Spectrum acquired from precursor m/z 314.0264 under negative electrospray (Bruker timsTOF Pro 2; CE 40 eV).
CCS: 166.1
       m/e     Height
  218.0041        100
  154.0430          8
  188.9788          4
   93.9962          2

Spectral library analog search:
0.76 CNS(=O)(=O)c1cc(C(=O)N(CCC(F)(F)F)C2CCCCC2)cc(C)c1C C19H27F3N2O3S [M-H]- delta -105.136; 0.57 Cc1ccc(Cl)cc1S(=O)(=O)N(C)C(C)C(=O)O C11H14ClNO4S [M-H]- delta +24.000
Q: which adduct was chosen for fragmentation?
[M-H]-
Chemical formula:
C13H14ClNO4S
Translate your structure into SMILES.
Clc1cc(S(=O)(=O)N(C)CC#CC)cc(C(=O)O)c1C
